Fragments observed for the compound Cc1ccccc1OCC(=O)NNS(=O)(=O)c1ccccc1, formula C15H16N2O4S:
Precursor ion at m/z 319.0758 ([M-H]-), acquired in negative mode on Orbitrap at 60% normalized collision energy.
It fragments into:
Tall [>30%]: [141.001 [C6H5O2S-]; 107.050 [C7H7O-]; 63.962 [O2S-]]
Medium [5-30%]: [93.034 [C6H5O-]]
Short [<5%]: [156.012 [C6H6NO2S-]]
